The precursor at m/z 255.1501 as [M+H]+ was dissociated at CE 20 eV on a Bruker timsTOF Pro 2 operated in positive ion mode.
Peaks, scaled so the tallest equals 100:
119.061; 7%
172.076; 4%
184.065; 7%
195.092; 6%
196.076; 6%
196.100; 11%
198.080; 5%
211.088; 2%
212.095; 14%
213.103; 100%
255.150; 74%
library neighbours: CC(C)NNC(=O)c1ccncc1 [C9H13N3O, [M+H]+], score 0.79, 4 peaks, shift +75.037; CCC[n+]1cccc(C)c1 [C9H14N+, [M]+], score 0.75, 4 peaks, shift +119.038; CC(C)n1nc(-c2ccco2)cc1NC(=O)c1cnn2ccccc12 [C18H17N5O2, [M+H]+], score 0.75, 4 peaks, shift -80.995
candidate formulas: C14H23O2P (-2.9 ppm), C16H18N2O (+3.6 ppm), C6H19FN8S (-3.6 ppm), C6H16F2N8O (+5.2 ppm), C11H24FO3P (-7.4 ppm); 14 CHNOPSFCl formulas within 10 ppm
formula: C16H18N2O
fragments: 213.103 C13H13N2O+; 212.095 C13H12N2O+; 196.100 C13H12N2+; 196.076 C13H10NO+; 119.061 C7H7N2+
neutral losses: C3H6 (propene) to 213.103
smiles: CC(=Cc1ccc(OC(C)C)cc1)c1cnccn1
name: 2-{1-[4-(propan-2-yloxy)phenyl]prop-1-en-2-yl}pyrazine
